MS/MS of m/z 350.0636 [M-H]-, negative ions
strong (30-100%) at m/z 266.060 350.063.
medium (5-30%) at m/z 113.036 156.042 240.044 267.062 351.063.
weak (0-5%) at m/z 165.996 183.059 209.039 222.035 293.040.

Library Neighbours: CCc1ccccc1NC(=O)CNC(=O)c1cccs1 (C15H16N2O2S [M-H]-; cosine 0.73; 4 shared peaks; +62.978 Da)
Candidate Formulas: C15H17N3O3S2 (-0.7 ppm), C13H16F3N3OS2 (+6.2 ppm), C10H15ClFN7O2S (+8.1 ppm), C9H15FN7O3PS (+8.6 ppm); 108 CHNOPSFCl formulas within 10 ppm
Formula: C15H17N3O3S2
Fragments: 266.060 C11H12N3O3S-, 156.042 C5H6N3O3-, 113.036 C4H5N2O2-
Smiles: O=C(CNC(=O)CNC(=O)c1cccs1)NCCc1cccs1
Instrument: Bruker timsTOF Pro 2
Collision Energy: 20 eV
Ccs: 180.1
